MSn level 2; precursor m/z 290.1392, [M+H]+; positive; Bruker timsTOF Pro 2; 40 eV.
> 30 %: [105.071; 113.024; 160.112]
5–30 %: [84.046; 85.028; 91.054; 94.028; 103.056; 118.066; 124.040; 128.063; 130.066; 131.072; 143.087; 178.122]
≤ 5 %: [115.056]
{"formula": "C16H19NO4", "smiles": "c1ccccc1C1CN(C(=O)C2CC2C(=O)O)CC(C)O1"}
